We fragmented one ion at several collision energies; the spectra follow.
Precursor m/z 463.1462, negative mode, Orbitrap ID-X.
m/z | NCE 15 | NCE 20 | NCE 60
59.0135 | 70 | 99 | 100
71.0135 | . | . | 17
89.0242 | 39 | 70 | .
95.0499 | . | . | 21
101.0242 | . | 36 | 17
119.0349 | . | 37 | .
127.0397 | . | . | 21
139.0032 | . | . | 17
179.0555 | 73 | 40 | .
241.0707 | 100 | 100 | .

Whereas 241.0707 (C11H13O6-) is the most intense fragment under gentle conditions, 59.0135 (C2H3O2-) prevails under harsh ones.
What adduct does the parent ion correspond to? [M-H]-. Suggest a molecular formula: C19H28O13. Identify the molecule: Diderroside. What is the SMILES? OCC1OC(OC2OC=C(C(=O)OC)C(CC(=O)O)C2C(C)OC(C)=O)C(O)C(O)C1O. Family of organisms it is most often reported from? Rubiaceae.
